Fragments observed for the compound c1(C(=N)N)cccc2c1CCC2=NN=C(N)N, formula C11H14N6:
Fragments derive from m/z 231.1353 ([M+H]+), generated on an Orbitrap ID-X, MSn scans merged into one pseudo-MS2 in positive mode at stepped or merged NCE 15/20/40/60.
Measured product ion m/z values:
m/z | Rel. Int.
51.023 | 5
75.023 | 8
91.054 | 4
95.049 | 10
119.049 | 8
128.049 | 22
129.045 | 8
145.076 | 4
146.060 | 13
155.060 | 76
157.063 | 9
157.076 | 30
172.087 | 91
173.095 | 13
214.109 | 14
231.136 | 100
